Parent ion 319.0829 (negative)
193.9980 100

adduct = [M-H]-
candidate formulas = C14H16ClF3N2O (-0.5 ppm), C12H21ClN4S2 (+1.7 ppm), C9H22ClFN4OS2 (-1.8 ppm), C17H12N4O3 (-2.4 ppm), C10H9FN10O2 (+2.4 ppm); 36 CHNOPSFCl formulas within 5 ppm
formula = C14H16ClF3N2O
smiles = FC(F)(F)c1cc(NC(=O)NC2CCCCC2)ccc1Cl
instrument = Orbitrap ID-X
collision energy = 30% (normalized)
